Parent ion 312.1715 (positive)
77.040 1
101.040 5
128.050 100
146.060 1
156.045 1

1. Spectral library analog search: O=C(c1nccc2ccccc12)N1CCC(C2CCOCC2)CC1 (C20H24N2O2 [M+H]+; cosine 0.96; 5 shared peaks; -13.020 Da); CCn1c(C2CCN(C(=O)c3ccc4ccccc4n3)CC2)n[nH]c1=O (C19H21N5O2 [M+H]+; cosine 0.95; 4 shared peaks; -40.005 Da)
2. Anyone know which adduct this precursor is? [M+H]+
3. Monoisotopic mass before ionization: 311.1634
4. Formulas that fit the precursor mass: C15H22FN3O3 (-1.0 ppm), C18H21N3O2 (+2.7 ppm), C17H26ClNO2 (-3.2 ppm), C8H19F2N9O2 (+4.0 ppm); 25 CHNOPSFCl formulas within 10 ppm
5. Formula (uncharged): C18H21N3O2
6. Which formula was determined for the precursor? C18H22N3O2+
7. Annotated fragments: 128.050 C9H6N+
8. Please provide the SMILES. O=C(CNC(=O)c1ccc2ccccc2n1)NC1CCCCC1
9. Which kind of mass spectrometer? Bruker timsTOF Pro 2
10. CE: 60 eV
11. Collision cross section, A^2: 183.8
